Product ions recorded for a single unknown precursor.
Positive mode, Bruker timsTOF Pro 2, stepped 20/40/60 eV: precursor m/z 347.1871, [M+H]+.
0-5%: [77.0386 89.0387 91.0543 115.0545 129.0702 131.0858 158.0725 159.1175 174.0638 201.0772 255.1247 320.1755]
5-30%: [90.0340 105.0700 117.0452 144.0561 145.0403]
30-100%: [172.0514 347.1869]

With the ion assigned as [M+H]+, the free molecule has mass 347.1871 - 1.0073 = 346.1798.
Considering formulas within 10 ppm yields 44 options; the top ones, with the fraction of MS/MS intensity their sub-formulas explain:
C21H22N4O +1.3 ppm, 99%
C18H23FN4O2 -2.0 ppm, 99%
C19H27N2O2P -3.4 ppm, 99%
C20H27ClN2O -4.0 ppm, 98%
C18H26N4OS -8.4 ppm, 97%
Tie-break: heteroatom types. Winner C21H22N4O (+1.3 ppm, RDBE 13); runner-up C18H23FN4O2 needs more element kinds.
Consistent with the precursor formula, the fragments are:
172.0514 C9H6N3O+, loss of C12H17N
144.0561 C8H6N3+, loss of C13H17NO
105.0700 C8H9+, loss of C13H14N4O
90.0340 C6H4N+, loss of C15H19N3O
Result: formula C21H22N4O, SMILES Cc1ccccc1C1CCN(C(=O)c2cccc(-n3cncn3)c2)CC1
